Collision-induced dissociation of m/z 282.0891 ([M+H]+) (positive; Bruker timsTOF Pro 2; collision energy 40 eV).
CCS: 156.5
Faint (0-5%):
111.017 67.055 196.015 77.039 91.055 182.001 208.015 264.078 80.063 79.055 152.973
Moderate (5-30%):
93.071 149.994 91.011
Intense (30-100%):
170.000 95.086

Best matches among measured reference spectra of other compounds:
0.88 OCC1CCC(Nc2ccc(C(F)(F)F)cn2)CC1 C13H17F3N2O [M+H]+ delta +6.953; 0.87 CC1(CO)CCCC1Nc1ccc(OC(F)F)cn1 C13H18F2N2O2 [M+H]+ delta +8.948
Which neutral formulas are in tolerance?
C10H14F3N3OS (+3.0 ppm), C12H15N3O3S (-5.7 ppm), C12H12F5NO (-7.4 ppm); 32 CHNOPSFCl formulas within 10 ppm
Elemental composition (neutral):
C10H14F3N3OS
Connectivity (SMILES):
CC1(CO)CCCC1Nc1nnc(C(F)(F)F)s1
